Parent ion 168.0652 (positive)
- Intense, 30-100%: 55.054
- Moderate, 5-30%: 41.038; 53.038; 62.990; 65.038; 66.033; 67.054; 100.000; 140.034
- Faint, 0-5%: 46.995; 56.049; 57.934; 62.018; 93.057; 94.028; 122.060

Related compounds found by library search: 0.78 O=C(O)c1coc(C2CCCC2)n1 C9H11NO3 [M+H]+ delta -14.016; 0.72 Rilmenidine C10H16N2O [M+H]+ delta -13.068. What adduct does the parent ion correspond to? [M+H]+. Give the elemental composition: C8H9NO3. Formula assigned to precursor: C8H10NO3+. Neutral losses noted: C2H4 (ethylene) to 140.034. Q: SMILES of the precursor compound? O=C(O)c1coc(C2CCC2)n1. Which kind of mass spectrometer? Orbitrap ID-X. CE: NCE 60.
